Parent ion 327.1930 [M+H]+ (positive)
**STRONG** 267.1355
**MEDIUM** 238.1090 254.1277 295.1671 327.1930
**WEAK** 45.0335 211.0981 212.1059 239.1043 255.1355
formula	C17H22N6O
groups	methoxy, aniline nitrogen, benzene ring, pyrazole, pyrimidine
smiles	COCCCNc1nc(Nc2ccccc2C)c2cnn(C)c2n1
instrument	Orbitrap ID-X
collision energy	NCE 45
